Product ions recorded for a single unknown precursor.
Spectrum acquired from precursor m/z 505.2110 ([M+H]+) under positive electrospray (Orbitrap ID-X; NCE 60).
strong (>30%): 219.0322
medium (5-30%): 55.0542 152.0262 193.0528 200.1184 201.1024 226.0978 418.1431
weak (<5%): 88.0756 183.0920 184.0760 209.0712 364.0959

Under [M+H]+, neutral M equals 505.2110 - 1.0073 = 504.2037 Da.
162 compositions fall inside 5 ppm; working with C27H29ClN6O2 (-0.7 ppm; RDBE 16).
Fragment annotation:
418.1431 C23H21ClN5O+, loss of morpholine (C4H9NO)
226.0978 C13H12N3O+, loss of C14H18ClN3O
219.0322 C11H8ClN2O+, loss of C16H22N4O
200.1184 C12H14N3+, loss of C15H16ClN3O2
193.0528 C10H10ClN2+, loss of C17H20N4O2
183.0920 C12H11N2+, loss of C15H19ClN4O2
55.0542 C4H7+, loss of C23H23ClN6O2
Cleavage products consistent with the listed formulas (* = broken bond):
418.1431 *C1CCN(c2ccc(NC(=O)c3cnn(-c4ccc(Cl)cc4)c3C)cc2C#N)CC1
226.0978 *C(=O)Nc1ccc(N2CCC(*)CC2)c(C#N)c1
219.0322 *C(=O)c1cnn(-c2ccc(Cl)cc2)c1C
200.1184 *Nc1ccc(N2CCC(*)CC2)c(C#N)c1
Answer: C27H29ClN6O2, Cc1c(C(=O)Nc2ccc(N3CCC(N4CCOCC4)CC3)c(C#N)c2)cnn1-c1ccc(Cl)cc1
